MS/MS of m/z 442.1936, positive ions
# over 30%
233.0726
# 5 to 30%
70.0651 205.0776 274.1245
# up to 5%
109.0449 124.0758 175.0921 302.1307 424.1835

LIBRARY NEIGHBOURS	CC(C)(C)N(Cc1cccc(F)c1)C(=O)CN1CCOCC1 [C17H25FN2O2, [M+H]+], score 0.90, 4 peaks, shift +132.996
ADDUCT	[M+H]+
NEUTRAL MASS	441.1864
CANDIDATE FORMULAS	C24H25F2N3O3 (-0.2 ppm), C13H28ClN9O6 (+2.8 ppm), C21H26F3N3O4 (-2.8 ppm), C17H32ClN3O8 (-3.3 ppm), C19H28FN5O4S (+3.9 ppm); 77 CHNOPSFCl formulas within 5 ppm
FORMULA	C24H25F2N3O3
RDBE	13
SMILES	C(Cc1nc(-c2ccc(F)c(C)c2)no1)C(=O)N1CCCC1CC(O)c1ccc(F)cc1
INSTRUMENT	Orbitrap ID-X
COLLISION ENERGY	NCE 20%
